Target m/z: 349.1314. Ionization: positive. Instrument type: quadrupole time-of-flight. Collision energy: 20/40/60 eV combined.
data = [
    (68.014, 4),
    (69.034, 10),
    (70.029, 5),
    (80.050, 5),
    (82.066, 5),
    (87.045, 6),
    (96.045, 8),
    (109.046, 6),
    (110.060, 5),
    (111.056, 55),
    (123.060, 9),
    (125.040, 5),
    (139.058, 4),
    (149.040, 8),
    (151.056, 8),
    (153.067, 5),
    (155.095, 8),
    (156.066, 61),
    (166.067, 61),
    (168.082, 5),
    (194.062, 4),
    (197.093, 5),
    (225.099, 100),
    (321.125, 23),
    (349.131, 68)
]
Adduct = [M+H]+
Candidate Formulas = C16H17FN4O4 (+2.1 ppm), C10H26Cl2N6OS (-7.1 ppm), C14H25N2O4PS (-9.0 ppm), C14H25ClN4S2 (+9.2 ppm); 88 CHNOPSFCl formulas within 10 ppm
Formula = C16H17FN4O4
Diagnostic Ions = 109.046 = fluorobenzyl
Rdbe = 10
Smiles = O=C(c1cn(C2COCC2O)nn1)N1CCOc2cccc(F)c2C1
